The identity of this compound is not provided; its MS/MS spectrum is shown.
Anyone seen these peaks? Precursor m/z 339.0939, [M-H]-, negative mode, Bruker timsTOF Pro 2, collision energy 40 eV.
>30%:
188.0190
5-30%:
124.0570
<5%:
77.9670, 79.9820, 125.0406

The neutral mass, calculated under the [M-H]- assumption, is 339.0939 + 1.0073 = 340.1012 Da.
Mass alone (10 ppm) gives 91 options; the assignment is C14H17FN4O3S, error +1.9 ppm, RDBE 8.
Annotated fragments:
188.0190 C7H7FNO2S-, loss of C7H9N3O
79.9820 H2NO2S-, loss of C14H14FN3O
Cleaved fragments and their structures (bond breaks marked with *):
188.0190 *NS(=O)(=O)c1cc(F)ccc1C
79.9820 *NS(*)(=O)=O
The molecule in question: 5-fluoro-2-methyl-N-{[5-(oxolan-3-yl)-4H-1,2,4-triazol-3-yl]methyl}benzene-1-sulfonamide (C14H17FN4O3S), SMILES Cc1ccc(F)cc1S(=O)(=O)NCc1nnc(C2CCOC2)[nH]1.
